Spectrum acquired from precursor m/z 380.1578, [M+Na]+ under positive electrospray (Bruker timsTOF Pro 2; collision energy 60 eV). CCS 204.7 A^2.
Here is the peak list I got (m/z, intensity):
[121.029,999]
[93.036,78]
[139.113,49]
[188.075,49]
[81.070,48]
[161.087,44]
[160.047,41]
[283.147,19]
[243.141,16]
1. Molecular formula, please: C19H23N3O4
2. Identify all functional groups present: amide, alcohol, benzene ring, pyrrolidine
3. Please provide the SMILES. n1nc(C)oc1C1CC(O)CN1C(=O)c1ccc(OC2CCCC2)cc1
